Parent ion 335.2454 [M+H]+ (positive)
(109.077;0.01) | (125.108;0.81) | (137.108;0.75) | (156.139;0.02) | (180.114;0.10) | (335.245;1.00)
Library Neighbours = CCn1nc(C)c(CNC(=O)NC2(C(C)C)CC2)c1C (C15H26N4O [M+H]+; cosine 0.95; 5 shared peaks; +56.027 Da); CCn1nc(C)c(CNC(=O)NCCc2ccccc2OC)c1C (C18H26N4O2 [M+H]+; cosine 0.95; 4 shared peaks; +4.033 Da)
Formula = C18H30N4O2
Fragments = 180.114 C9H14N3O+, 137.108 C8H13N2+, 125.108 C7H13N2+
Smiles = CCOC1CC(NC(=O)NCc2c(C)nn(CC)c2C)C12CCC2
Name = 3-{3-ethoxyspiro[3.3]heptan-1-yl}-1-[(1-ethyl-3,5-dimethyl-1H-pyrazol-4-yl)methyl]urea
Instrument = Bruker timsTOF Pro 2
Collision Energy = 20 eV
Ccs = 190.3
